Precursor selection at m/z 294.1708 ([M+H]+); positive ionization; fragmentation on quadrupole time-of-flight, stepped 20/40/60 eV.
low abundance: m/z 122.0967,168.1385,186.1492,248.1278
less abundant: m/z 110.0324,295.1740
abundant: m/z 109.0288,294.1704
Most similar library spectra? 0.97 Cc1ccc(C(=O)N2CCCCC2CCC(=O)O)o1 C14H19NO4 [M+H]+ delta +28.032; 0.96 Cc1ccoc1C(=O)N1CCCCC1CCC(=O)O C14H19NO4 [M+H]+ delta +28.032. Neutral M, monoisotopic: 293.1627. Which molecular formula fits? C16H23NO4. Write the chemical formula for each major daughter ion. 122.0967 C8H12N+, 109.0288 C6H5O2+. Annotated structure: CCOC1CC(O)C12CCN(C(=O)c1ccoc1C)CC2.
